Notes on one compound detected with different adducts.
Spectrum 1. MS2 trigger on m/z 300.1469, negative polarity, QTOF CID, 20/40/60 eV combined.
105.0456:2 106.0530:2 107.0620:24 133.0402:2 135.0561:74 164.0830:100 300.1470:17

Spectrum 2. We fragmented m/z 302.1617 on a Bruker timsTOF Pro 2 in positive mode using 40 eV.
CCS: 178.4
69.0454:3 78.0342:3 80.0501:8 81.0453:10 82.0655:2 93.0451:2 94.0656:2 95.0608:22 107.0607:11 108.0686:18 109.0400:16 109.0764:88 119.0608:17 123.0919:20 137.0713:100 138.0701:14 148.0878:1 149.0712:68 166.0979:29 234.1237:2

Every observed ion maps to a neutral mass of 301.1542 from 300.1469 as [M-H]-; 301.1544 from 302.1617 as [M+H]+.
1. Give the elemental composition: C15H19N5O2
2. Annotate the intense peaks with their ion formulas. from the [M-H]- precursor, 164.0830 C8H10N3O-; 135.0561 C7H7N2O-; 107.0620 C6H7N2-
3. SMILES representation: [nH]1ccnc1C1(NC(=O)c2cc(C3CC3)n(C)n2)CCOC1
4. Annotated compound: 5-cyclopropyl-N-[3-(1H-imidazol-2-yl)oxolan-3-yl]-1-methyl-1H-pyrazole-3-carboxamide
